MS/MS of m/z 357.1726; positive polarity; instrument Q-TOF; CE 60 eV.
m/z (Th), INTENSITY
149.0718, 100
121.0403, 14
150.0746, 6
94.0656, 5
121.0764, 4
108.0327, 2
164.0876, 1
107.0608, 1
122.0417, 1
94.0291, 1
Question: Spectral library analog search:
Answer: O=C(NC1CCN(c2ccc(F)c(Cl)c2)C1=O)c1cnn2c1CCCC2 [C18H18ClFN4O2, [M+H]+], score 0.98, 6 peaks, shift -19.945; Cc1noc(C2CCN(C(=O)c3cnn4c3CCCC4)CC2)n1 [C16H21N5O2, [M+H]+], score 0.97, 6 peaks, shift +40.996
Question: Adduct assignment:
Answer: [M+H]+
Question: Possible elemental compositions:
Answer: C19H21FN4O2 (+1.3 ppm), C22H20N4O (+4.5 ppm), C15H17FN10 (+8.9 ppm); 61 CHNOPSFCl formulas within 10 ppm
Question: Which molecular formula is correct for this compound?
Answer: C19H21FN4O2
Question: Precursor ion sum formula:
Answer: C19H22FN4O2+
Question: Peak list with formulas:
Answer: 121.0764 C7H9N2+
Question: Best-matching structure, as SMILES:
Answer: O=C(NC1CCCN(c2ccccc2F)C1=O)c1cnn2c1CCCC2
Question: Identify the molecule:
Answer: N-[1-(2-fluorophenyl)-2-oxopiperidin-3-yl]-4H,5H,6H,7H-pyrazolo[1,5-a]pyridine-3-carboxamide
